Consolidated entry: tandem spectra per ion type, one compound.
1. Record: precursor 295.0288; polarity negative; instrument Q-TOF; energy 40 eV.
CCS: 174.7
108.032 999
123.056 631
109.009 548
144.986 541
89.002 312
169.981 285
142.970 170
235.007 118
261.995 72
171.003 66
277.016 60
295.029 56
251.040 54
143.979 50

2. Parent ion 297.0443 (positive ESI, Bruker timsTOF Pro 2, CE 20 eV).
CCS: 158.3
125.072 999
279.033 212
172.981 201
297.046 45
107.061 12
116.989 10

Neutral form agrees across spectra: 296.0361 from 295.0288 as [M-H]-, 296.0370 from 297.0443 as [M+H]+.
MolecularFormula: C13H10ClFN2O3
Which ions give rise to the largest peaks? from the [M+H]+ precursor, 279.033 C13H9ClFN2O2+, 172.981 C7H3ClFO2+
Structure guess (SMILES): Cn1cccc(NC(=O)c2cc(F)cc(Cl)c2O)c1=O
